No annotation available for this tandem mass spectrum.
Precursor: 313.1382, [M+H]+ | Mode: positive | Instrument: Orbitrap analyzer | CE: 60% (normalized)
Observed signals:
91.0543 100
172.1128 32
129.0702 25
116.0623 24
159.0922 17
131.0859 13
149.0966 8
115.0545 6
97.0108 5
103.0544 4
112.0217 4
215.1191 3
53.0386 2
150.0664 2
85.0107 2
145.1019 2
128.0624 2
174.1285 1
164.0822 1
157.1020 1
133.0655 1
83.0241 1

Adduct [M+H]+ -> M = 313.1382 - 1.0073 = 312.1309 Da
With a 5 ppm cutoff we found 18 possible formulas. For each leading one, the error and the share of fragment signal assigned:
C13H15F3N6 -0.3 ppm, 89%
C15H21FN2O2S +0.5 ppm, 97%
C14H20N2O6 -3.9 ppm, 93%
C18H20N2OS +4.1 ppm, 97%
C10H16N8O4 +4.7 ppm, 80%
Coverage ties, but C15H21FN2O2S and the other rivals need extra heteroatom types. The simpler C18H20N2OS is right (+4.1 ppm; RDBE 10).
Explaining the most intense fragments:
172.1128 C12H14N+, loss of C6H7NOS
159.0922 C10H11N2+, loss of C8H10OS
131.0859 C10H11+, loss of C8H10N2OS
129.0702 C10H9+, loss of C8H12N2OS
116.0623 C9H8+, loss of C9H13N2OS
115.0545 C9H7+, loss of C9H14N2OS
91.0543 C7H7+, loss of C11H14N2OS; benzyl/tropylium
Substructures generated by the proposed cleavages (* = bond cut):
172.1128 *N=C(C)c1ccc2c(c1)CCCC2
131.0859 *c1ccc2c(c1)CCCC2
129.0702 *c1ccc2c(c1)CCCC2
What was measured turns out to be CC(=NNC(=O)Cc1cccs1)c1ccc2c(c1)CCCC2, i.e. C18H20N2OS.
